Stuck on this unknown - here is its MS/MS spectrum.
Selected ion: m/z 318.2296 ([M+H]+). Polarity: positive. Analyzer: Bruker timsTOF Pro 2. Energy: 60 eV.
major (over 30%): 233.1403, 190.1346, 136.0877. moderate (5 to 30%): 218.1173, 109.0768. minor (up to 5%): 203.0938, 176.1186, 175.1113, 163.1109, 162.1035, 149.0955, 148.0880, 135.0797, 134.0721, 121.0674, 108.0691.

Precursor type [M+H]+; M(neutral) = 318.2296 - 1.0073 = 317.2223 Da.
Candidate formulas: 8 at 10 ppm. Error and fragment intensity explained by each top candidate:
C17H27N5O +2.4 ppm, 99%
C15H32N3O2P -2.8 ppm, 31%
C17H35NS2 +3.9 ppm, 33%
C12H27F4N5 +6.5 ppm, 27%
No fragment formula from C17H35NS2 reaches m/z 136.0877, yet C17H27N5O explains it as C7H10N3+.
Record: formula C17H27N5O; mass accuracy +2.4 ppm; RDBE 7; chosen by fragment support.
Fragment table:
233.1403 C12H17N4O+, loss of C5H11N
218.1173 C11H14N4O+, loss of C6H14N
190.1346 C11H16N3+, loss of C6H12N2O
176.1186 C10H14N3+, loss of C7H14N2O
162.1035 C9H12N3+, loss of C8H16N2O
136.0877 C7H10N3+, loss of C10H18N2O
109.0768 C6H9N2+, loss of C11H19N3O
Proposed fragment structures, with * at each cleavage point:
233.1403 *C(=O)NC1CCN(c2cc(CC)ncn2)CC1
218.1173 *Cc1cc(N2CCC(NC(*)=O)CC2)ncn1
190.1346 *C1CCN(c2cc(CC)ncn2)CC1
109.0768 *c1cc(CC)ncn1
Conclusion: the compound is CCc1cc(N2CCC(NC(=O)N3CCCC3C)CC2)ncn1, formula C17H27N5O.
